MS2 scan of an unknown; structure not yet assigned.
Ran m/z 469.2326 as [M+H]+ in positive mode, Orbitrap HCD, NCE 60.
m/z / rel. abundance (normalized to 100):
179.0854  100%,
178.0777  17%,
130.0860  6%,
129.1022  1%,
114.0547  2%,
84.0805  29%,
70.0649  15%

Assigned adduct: [M+H]+. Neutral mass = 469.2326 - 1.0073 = 468.2253 Da.
How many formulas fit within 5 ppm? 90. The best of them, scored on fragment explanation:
C20H33N6O5P +0.7 ppm, 100%
C24H34F2N2O3S -1.1 ppm, 100%
C27H33FN2O2S +1.4 ppm, 100%
C26H32N2O6 -1.5 ppm, 100%
C19H29FN8O5 +1.8 ppm, 100%
Rather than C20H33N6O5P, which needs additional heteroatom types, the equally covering C26H32N2O6 is selected (-1.5 ppm, RDBE 12).
Proposed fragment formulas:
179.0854 C14H11+, loss of C12H22N2O6
178.0777 C14H10+, loss of C12H23N2O6
130.0860 C6H12NO2+, loss of C20H21NO4
84.0805 C5H10N+, loss of C21H23NO6
70.0649 C4H8N+, loss of C22H25NO6
Interpreted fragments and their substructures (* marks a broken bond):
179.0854 *CC1c2ccccc2-c2ccccc21
178.0777 *CC1c2ccccc2-c2ccccc21
130.0860 *CNC(=O)OC(C)(C)C
What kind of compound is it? Benzenoids / Fluorenes
Spectrum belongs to Fmoc-N-Me-Orn(Boc)-OH (C26H32N2O6); structure given as CC(C)(C)OC(=O)NCCCC(C(=O)O)N(C)C(=O)OCC1c2ccccc2-c2ccccc21.
Record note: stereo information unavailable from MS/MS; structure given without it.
